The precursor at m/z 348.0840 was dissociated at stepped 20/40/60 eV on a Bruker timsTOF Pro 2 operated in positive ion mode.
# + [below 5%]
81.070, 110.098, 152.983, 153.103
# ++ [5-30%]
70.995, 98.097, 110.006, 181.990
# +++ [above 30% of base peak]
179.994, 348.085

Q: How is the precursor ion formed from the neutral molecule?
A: [M+H]+
Q: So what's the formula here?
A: C16H17N3O2S2
Q: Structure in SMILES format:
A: O=C1NC2(CCCCC2)C(=O)N1Cc1csc(-c2cccs2)n1
